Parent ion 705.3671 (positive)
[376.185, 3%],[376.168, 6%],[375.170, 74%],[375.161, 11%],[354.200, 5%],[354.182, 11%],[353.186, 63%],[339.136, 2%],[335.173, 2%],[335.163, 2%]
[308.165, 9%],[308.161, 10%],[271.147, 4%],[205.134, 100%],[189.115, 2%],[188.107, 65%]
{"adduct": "[2M+H]+", "formula": "C21H24N2O3", "smiles": "COc1ccccc1CC(=O)NCc1cccc(NC(=O)C2CCC2)c1", "instrument": "Bruker timsTOF Pro 2", "collision_energy": "40 eV", "ccs": "263.6"}
